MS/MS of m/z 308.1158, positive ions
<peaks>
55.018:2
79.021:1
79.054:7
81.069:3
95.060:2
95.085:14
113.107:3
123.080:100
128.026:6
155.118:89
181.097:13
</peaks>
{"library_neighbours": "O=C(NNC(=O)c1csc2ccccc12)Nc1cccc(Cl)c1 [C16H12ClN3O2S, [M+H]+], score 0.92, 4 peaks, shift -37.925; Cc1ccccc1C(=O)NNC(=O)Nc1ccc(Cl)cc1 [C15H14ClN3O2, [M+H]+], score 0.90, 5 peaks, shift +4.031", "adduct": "[M+H]+", "formula": "C15H18ClN3O2", "precursor_ion": "C15H19ClN3O2+", "class": "Benzenoids > Benzene and substituted derivatives > N-phenylureas", "groups": "amide; urea; benzene ring; aryl chloride", "smiles": "c1cc(Cl)ccc1NC(=O)NNC(=O)C1C2CCCCC21", "instrument": "Orbitrap ID-X", "collision_energy": "NCE 20"}
